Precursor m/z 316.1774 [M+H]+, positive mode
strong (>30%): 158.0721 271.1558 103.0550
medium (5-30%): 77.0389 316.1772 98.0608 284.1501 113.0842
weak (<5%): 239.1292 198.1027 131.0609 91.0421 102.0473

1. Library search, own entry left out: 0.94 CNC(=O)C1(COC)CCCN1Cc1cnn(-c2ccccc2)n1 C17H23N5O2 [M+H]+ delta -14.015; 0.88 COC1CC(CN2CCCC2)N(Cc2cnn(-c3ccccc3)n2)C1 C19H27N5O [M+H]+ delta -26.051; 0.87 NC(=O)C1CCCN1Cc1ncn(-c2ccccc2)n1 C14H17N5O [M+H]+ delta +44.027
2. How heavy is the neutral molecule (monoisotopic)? 315.1695
3. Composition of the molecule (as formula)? C16H21N5O2
4. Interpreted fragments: 271.1558 C15H19N4O+, 158.0721 C9H8N3+, 77.0389 C6H5+
5. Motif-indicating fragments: 77.0389 = phenyl
6. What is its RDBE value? 9
7. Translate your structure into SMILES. COCC1(C(N)=O)CCCN1Cc1cnn(-c2ccccc2)n1
8. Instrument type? Bruker timsTOF Pro 2
9. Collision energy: stepped 20/40/60 eV
10. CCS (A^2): 176.4
